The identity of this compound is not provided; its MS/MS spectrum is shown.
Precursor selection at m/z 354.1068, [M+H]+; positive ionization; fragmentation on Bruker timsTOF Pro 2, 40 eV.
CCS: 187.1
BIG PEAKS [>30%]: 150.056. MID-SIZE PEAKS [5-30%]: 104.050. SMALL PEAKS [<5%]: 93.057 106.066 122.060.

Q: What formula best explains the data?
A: C16H14F3N3O3
Q: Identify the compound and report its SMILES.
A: Cc1nc(C(F)(F)F)ccc1C(=O)NC(Cc1ccncc1)C(=O)O
Q: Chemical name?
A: 2-{[2-methyl-6-(trifluoromethyl)pyridin-3-yl]formamido}-3-(pyridin-4-yl)propanoic acid
